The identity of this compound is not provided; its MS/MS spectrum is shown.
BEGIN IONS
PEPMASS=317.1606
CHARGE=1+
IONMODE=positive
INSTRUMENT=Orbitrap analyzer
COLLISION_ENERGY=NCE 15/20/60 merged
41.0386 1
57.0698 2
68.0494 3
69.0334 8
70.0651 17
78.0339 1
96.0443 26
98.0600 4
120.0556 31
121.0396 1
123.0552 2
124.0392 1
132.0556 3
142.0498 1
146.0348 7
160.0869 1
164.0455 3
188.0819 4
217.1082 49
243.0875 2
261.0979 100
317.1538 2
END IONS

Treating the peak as [M+H]+ leaves a neutral of 317.1606 - 1.0073 = 316.1533 Da.
How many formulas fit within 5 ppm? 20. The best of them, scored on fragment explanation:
C16H20N4O3 -0.7 ppm, 100%
C10H21N8O2P +2.6 ppm, 95%
C9H20N10OS -2.9 ppm, 76%
C9H17FN10O2 +4.2 ppm, 97%
Formula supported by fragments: C16H20N4O3, -0.7 ppm, RDBE 9.
Assign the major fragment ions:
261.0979 C12H13N4O3+, loss of butene (C4H8)
217.1082 C11H13N4O+, loss of C5H8O2 (Boc group as isobutene + CO2)
120.0556 C6H6N3+, loss of C10H15NO3
96.0443 C5H6NO+, loss of C11H15N3O2
70.0651 C4H8N+, loss of C12H13N3O3; pyrrolinium (proline/pyrrolidine immonium)
Likely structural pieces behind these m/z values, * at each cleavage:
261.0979 *OC(=O)N1CCC(c2nc(-c3ccccn3)no2)C1
217.1082 *N1CCC(c2nc(-c3ccccn3)no2)C1
96.0443 *C(=O)N1CCC(*)C1
70.0651 *C1CCN(*)C1
Answer: C16H20N4O3, CC(C)(C)OC(=O)N1CCC(c2nc(-c3ccccn3)no2)C1
